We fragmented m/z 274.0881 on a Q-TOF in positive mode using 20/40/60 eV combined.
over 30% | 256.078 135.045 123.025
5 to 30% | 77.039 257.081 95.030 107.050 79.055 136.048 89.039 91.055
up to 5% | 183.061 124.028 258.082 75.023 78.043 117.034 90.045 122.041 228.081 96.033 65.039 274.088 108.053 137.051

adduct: [M+H]+
neutral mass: 273.0801
fragments: 256.078 C15H11FNO2+, 123.025 C7H4FO+, 95.030 C6H4F+, 79.055 C6H7+, 77.039 C6H5+
neutral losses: H2O (water) to 256.078
formula: C15H12FNO3
groups: carboxylic acid; amide; benzene ring; aryl fluoride
smiles: O=C(O)c1cccc(CNC(=O)c2cccc(F)c2)c1
